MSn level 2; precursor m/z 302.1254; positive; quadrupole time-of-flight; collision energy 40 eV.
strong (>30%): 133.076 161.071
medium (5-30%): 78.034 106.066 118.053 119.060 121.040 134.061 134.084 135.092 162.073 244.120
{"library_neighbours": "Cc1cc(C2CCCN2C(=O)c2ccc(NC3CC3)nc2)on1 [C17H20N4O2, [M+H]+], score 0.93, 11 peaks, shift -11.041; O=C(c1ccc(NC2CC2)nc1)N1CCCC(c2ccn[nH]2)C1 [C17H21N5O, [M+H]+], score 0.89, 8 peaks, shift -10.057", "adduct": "[M+H]+", "formula": "C14H15N5O3", "fragments": "161.071 C9H9N2O+; 133.076 C8H9N2+; 118.053 C7H6N2+", "rdbe": "10", "smiles": "O=C(O)Cn1cc(NC(=O)c2ccc(NC3CC3)nc2)cn1"}
